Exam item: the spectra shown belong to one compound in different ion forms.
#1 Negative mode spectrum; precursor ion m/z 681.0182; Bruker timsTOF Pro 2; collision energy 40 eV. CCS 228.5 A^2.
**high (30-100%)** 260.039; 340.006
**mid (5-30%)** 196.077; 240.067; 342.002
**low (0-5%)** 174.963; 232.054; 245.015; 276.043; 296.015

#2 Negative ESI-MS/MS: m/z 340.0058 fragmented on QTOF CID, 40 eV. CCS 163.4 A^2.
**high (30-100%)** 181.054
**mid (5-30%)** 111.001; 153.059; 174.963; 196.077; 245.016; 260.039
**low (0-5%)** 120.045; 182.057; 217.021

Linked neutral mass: 341.0127 from 681.0182 as [2M-H]-; 341.0131 from 340.0058 as [M-H]-
1. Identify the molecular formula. C14H12ClNO5S
2. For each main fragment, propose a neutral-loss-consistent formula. from the [2M-H]- precursor, 340.006 C14H11ClNO5S-; 260.039 C13H10NO3S-
3. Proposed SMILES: CN(c1cccc(O)c1)S(=O)(=O)c1ccc(C(=O)O)cc1Cl
